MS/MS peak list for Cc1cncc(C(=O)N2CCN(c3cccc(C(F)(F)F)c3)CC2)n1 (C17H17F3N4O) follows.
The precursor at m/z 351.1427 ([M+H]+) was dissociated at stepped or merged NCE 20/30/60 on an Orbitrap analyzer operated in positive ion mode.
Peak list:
66.0335:22 93.0444:13 111.0550:100 120.0553:9 164.0818:67 188.0681:4 190.0975:15 210.0966:3 229.0948:3 308.1008:37 313.1263:3 331.1364:17 333.1323:4 351.1426:64
